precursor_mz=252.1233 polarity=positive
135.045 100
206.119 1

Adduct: [M+H]+
Neutral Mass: 251.1158
Formula: C13H17NO4
Fragments: 135.045 C8H7O2+
Smiles: COc1ccccc1C(=O)NC(C(=O)O)C(C)C
Instrument: Bruker timsTOF Pro 2
Collision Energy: 20 eV
Ccs: 154.4
